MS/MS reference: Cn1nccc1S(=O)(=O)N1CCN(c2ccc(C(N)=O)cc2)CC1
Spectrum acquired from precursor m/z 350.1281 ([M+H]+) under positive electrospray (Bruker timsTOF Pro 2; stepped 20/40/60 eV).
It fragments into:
120.081;6[C8H10N+] 132.044;3[C8H6NO+] 160.100;8[C10H12N2+] 163.087;100[C9H11N2O+] 205.121;14 333.102;38[C15H17N4O3S+] 350.129;8[C15H20N5O3S+]
